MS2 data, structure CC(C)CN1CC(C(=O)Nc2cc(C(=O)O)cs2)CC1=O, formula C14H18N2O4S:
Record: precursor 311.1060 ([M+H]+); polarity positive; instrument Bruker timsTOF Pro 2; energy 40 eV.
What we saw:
strong (>30%): 84.0448 86.0968 180.0116 208.0064
medium (5-30%): 98.0060 100.0209 126.0013 144.0118 237.0332
weak (<5%): 140.1073 220.0063
Ion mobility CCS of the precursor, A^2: 177.8
